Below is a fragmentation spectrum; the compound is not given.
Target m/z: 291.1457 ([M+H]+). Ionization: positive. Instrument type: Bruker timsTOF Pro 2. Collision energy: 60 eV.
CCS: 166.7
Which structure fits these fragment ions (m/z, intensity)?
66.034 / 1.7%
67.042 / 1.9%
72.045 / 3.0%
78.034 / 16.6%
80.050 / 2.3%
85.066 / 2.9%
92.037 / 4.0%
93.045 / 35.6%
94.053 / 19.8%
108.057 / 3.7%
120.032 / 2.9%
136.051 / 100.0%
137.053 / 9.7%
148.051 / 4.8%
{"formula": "C14H18N4O3", "smiles": "CC1(NC(=O)CCn2nc3ccccn3c2=O)CCOC1", "name": "N-(3-methyloxolan-3-yl)-3-{3-oxo-2H,3H-[1,2,4]triazolo[4,3-a]pyridin-2-yl}propanamide"}
